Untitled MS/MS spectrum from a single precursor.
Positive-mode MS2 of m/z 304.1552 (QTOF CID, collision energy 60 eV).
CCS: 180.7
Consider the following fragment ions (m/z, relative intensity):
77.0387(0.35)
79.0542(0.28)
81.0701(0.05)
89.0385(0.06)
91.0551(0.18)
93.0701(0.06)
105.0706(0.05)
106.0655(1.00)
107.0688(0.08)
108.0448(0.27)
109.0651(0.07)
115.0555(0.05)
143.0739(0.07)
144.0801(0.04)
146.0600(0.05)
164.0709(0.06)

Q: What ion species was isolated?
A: [M+H]+
Q: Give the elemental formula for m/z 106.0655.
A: C7H8N+
Q: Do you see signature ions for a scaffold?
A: 91.0551 = benzyl/tropylium; 77.0387 = phenyl
Q: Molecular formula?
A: C17H21NO4
Q: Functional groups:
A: carboxylic acid; amide; benzene ring
Q: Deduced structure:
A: c1cc(CC(=O)O)ccc1NC(=O)C1CC1C1CCOCC1
